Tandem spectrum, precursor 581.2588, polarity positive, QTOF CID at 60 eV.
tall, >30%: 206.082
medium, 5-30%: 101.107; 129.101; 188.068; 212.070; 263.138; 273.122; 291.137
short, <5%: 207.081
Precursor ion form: [2M+H]+. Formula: C15H18N2O4. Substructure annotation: carboxylic acid; amide; lactam; benzene ring; piperazine. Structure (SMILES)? CC1(C)C(=O)NCCN1C(=O)Cc1cccc(C(=O)O)c1.
